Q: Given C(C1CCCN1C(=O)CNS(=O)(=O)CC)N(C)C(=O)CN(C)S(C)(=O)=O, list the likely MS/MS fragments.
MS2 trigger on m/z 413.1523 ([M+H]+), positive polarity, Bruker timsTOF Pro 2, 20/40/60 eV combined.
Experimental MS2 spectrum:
122.0275=38; 139.0870=28; 233.0960=49; 246.1276=32; 264.1382=17;
276.1382=15; 334.1674=11; 413.1535=100
